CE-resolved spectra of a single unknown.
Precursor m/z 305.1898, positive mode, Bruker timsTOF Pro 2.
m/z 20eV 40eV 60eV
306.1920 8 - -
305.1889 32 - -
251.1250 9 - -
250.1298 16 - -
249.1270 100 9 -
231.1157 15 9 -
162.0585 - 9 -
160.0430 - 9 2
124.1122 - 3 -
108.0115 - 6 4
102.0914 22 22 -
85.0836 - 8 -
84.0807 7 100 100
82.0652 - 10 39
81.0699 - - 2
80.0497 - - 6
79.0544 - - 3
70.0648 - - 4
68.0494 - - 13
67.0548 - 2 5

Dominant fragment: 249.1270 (C10H21N2O3S+) at low energy, 84.0807 (C5H10N+) at high energy.
Ionization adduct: [M+H]+
Which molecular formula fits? C14H28N2O3S
Q: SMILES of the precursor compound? CC1(C)CC(NCC2CCN(S(C)(=O)=O)C2)C(C)(C)O1
